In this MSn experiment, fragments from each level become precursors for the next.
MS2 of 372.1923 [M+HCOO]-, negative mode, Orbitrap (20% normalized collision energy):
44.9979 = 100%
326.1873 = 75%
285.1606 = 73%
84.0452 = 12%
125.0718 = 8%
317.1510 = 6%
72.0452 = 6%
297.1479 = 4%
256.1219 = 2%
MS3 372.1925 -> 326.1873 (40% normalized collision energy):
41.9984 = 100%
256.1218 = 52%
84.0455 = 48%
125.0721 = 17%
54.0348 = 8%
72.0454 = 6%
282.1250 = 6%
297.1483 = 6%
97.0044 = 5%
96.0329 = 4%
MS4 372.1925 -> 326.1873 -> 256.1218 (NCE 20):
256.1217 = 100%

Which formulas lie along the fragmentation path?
C20H26N3O4- -(CH2O2)-> C19H24N3O2- -(C4H8N)-> C15H16N2O2-
1. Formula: C19H25N3O2
2. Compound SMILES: N(CC1CCc2ccccc2CC1)C(=O)Nc1c(C)noc1CC
